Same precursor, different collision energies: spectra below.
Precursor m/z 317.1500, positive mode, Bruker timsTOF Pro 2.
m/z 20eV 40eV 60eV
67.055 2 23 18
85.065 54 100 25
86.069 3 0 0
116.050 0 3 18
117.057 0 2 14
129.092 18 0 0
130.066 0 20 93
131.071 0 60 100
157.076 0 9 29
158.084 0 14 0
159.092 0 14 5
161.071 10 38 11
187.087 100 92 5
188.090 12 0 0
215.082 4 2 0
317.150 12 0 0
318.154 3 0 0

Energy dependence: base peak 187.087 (C11H11N2O+) at low CE -> 131.071 (C6H11O3+) at high CE.
Q: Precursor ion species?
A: [M+H]+
Q: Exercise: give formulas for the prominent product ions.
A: 187.087 C11H11N2O+; 161.071 C9H9N2O+; 159.092 C10H11N2+; 158.084 C10H10N2+; 157.076 C10H9N2+; 131.071 C6H11O3+; 130.066 C9H8N+; 129.092 C7H13O2+
Q: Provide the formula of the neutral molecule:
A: C17H20N2O4
Q: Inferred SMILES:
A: CC(OCC1CCCO1)C(=O)Nc1ccccc1-c1ncco1
Q: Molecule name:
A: N-[2-(1,3-oxazol-2-yl)phenyl]-2-[(oxolan-2-yl)methoxy]propanamide
